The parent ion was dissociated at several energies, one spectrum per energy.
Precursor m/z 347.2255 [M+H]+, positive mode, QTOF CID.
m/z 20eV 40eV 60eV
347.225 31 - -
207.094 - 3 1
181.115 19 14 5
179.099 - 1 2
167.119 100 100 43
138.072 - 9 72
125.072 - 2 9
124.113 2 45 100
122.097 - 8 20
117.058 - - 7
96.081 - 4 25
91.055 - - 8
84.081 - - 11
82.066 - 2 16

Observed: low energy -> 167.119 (C9H15N2O+) base peak; high energy -> 124.113 (C8H14N+) base peak.
1. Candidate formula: C19H27FN4O
2. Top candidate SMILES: N1(c2ccccc2F)CCN(C(=O)NC2CCN(C3CC3)CC2)CC1
3. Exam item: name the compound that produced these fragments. N-(1-cyclopropylpiperidin-4-yl)-4-(2-fluorophenyl)piperazine-1-carboxamide
